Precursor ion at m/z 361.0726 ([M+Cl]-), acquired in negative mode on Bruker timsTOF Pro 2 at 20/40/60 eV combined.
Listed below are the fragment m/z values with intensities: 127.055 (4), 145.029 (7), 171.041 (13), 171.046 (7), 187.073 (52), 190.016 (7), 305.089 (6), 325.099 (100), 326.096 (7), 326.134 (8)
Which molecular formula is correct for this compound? C16H14F4N2O
Identify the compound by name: N-(3-fluoropyridin-4-yl)-2-[3-(trifluoromethyl)phenyl]butanamide
Deduced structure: CCC(C(=O)Nc1ccncc1F)c1cccc(C(F)(F)F)c1
